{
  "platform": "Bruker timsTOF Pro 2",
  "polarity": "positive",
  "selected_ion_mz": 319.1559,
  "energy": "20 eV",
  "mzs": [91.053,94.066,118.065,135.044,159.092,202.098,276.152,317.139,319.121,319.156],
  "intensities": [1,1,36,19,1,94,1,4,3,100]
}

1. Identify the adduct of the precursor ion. [M+H-H2O]+
2. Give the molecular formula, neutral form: C19H20N4O2
3. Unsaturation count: 12
4. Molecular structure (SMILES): CC1CN(c2ncccc2C(=O)N2CCc3ccccc32)CC(=O)N1
